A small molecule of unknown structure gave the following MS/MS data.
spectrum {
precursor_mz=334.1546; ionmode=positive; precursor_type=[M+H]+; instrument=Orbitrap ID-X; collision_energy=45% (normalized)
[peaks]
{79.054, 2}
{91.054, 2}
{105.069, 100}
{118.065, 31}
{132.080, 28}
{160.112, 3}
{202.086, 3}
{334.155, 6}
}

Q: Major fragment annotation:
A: 202.086 C12H12NO2+, 132.080 C9H10N+, 118.065 C8H8N+, 105.069 C8H9+
Q: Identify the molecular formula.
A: C20H19N3O2
Q: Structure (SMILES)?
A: COc1c(C#N)cc(C#N)cc1OCCCN1Cc2ccccc2C1
